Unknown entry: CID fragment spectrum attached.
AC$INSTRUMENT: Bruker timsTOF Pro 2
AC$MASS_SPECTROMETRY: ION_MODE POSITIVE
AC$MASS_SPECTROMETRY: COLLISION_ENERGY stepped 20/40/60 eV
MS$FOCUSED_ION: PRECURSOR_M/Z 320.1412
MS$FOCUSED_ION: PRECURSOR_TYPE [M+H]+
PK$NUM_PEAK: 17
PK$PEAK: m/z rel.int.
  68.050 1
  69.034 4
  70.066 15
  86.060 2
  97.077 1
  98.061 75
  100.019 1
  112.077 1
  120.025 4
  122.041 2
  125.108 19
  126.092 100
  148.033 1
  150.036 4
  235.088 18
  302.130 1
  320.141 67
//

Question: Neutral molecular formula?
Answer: C16H18FN3O3
Question: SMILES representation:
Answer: N#Cc1ccc(OCC(=O)NCCCN2CCCC2=O)cc1F
Question: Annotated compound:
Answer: 2-(4-cyano-3-fluorophenoxy)-N-[3-(2-oxopyrrolidin-1-yl)propyl]acetamide
